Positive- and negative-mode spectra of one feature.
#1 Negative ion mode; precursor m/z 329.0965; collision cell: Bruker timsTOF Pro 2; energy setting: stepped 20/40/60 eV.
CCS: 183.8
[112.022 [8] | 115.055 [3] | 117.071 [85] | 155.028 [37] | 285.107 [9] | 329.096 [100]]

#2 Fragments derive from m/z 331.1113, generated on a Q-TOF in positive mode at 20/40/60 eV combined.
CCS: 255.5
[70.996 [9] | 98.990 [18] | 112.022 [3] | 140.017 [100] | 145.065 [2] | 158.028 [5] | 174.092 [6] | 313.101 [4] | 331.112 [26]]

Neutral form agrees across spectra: 330.1038 from 329.0965 as [M-H]-, 330.1040 from 331.1113 as [M+H]+.
{"formula": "C17H18N2O3S", "fragments": "from the [M-H]- precursor, 285.107 C16H17N2OS-; 155.028 C6H7N2OS-; 117.071 C9H9-; 115.055 C9H7-; 112.022 C5H6NS-", "smiles": "Cc1nc(C(=O)N2CC(C(=O)O)C(c3ccccc3)C2)c(C)s1"}
